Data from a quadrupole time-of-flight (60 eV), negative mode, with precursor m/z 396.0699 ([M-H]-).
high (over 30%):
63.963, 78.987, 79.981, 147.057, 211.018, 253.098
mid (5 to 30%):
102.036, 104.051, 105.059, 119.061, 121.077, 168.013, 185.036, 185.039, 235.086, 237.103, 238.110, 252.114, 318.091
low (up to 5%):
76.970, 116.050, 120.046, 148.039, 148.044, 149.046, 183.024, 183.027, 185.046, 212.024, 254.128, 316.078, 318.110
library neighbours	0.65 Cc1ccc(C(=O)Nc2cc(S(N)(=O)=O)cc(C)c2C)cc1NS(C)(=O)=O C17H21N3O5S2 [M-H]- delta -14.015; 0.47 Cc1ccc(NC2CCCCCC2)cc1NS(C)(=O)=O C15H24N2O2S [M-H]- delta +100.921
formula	C16H19N3O5S2
fragments	237.103 C15H13N2O-; 211.018 C8H7N2O3S-; 168.013 C7H6NO2S-; 147.057 C8H7N2O-; 119.061 C7H7N2-; 79.981 H2NO2S-; 78.987 CH3O2S-; 63.963 O2S-
smiles	Cc1ccc(C(=O)Nc2ccc(C)c(S(N)(=O)=O)c2)cc1NS(C)(=O)=O
